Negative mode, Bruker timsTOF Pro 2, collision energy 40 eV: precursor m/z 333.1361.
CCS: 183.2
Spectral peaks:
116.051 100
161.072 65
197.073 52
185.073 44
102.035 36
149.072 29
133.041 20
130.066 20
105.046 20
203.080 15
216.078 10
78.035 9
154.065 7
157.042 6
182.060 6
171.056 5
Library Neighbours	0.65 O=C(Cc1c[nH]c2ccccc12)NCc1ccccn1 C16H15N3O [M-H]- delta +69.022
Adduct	[M-H]-
Neutral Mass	334.1430
Candidate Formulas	C12H18N10S (-0.9 ppm), C19H18N4O2 (+1.2 ppm), C12H24F2O8 (-1.6 ppm), C9H19FN10OS (-4.3 ppm), C14H16F2N8 (-9.6 ppm); 58 CHNOPSFCl formulas within 10 ppm
Formula	C19H18N4O2
Fragments	197.073 C12H9N2O-; 185.073 C11H9N2O-; 161.072 C9H9N2O-; 149.072 C8H9N2O-; 133.041 C7H5N2O-; 130.066 C9H8N-; 116.051 C8H6N-; 102.035 C7H4N-
Groups	amide, lactam, nitrile, benzene ring, pyridine
Smiles	N#Cc1cccc(CN2C(=O)CCC2C(=O)NCc2ccncc2)c1
